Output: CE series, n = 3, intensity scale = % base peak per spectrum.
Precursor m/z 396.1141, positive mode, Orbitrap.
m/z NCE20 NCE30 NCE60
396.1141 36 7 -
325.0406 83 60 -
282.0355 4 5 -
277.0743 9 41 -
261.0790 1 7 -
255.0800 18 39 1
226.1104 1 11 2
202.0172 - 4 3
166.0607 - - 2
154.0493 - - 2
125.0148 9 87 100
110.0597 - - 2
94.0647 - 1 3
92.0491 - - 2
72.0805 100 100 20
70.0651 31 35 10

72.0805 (C4H10N+) dominates at low energy and 125.0148 (C7H6Cl+) at high energy.
Question: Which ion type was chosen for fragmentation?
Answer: [M+H]+
Question: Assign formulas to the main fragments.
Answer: 325.0406 C14H14ClN2O3S+, 255.0800 C11H15N2O3S+, 125.0148 C7H6Cl+, 72.0805 C4H10N+, 70.0651 C4H8N+
Question: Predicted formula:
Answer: C18H22ClN3O3S
Question: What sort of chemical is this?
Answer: Carboxylic acids and derivatives / Carboxylic acid derivatives
Question: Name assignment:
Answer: N-[(2-CHLOROPHENYL)METHYL]-3,5-DIMETHYL-4-(PYRROLIDINE-1-SULFONYL)-1H-PYRROLE-2-CARBOXAMIDE
Question: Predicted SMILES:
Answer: Cc1[nH]c(C(=O)NCc2ccccc2Cl)c(C)c1S(=O)(=O)N1CCCC1
